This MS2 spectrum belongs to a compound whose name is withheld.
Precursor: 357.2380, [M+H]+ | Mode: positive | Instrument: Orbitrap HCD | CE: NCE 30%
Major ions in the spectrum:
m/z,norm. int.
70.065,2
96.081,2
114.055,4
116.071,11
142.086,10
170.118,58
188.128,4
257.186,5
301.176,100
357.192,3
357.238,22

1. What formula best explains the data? C18H32N2O5
2. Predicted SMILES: CCOC(=O)CN1CCC(OC2CC(NC(=O)OC(C)(C)C)C2)CC1
